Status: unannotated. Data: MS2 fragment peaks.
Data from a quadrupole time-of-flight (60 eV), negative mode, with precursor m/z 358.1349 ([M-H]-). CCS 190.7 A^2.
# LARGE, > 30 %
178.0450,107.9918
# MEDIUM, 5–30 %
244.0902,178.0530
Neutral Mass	359.1416
Precursor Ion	C17H20N5O2S-
Fragments	244.0902 C13H14N3S-; 178.0450 C8H8N3S-
Formula	C17H21N5O2S
Rdbe	10
Groups	thiophene, pyrimidine
Smiles	CCc1nc(NC(c2nc(C)no2)C2CCOCC2)c2ccsc2n1
